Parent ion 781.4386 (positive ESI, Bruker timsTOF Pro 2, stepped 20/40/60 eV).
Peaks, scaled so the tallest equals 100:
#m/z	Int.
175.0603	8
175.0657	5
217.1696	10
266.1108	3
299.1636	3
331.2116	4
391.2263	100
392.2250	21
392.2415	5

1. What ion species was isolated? [2M+H]+
2. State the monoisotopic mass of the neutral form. 390.2168
3. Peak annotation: 391.2263 C22H27N6O+; 217.1696 C14H21N2+; 175.0603 C8H7N4O+
4. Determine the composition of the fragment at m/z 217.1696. C14H21N2+
5. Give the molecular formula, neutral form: C22H26N6O
6. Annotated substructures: tertiary amine; urea; benzene ring; pyridine; pyrrolidine
7. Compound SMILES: Cc1nc2ccc(NC(=O)N3CCC4(CCN(Cc5ccccc5)C4)C3)cn2n1
